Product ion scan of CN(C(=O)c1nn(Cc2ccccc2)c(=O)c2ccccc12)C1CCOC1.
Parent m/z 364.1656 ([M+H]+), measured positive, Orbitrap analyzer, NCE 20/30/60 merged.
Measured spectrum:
mz = [65.038, 84.081, 91.054, 130.029, 178.078, 235.087, 281.092, 364.165]
i = [2, 3, 100, 25, 3, 3, 43, 27]
ion = ["C5H5+", "C5H10N+", "C7H7+", "C8H4NO+", "", "C15H11N2O+", "", "C21H22N3O3+"]
